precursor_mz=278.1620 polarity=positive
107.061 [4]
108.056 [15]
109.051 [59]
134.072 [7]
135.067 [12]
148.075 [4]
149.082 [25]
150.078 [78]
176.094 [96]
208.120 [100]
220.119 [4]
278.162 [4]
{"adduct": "[M+H]+", "neutral_mass": "277.1539", "formula": "C13H19N5O2", "fragments": "208.120 C9H14N5O+, 176.094 C8H10N5+, 150.078 C6H8N5+", "smiles": "COCCN(c1cc(C)nc2ncnn12)C1CCOC1", "instrument": "Bruker timsTOF Pro 2", "collision_energy": "40 eV", "ccs": "161.9"}
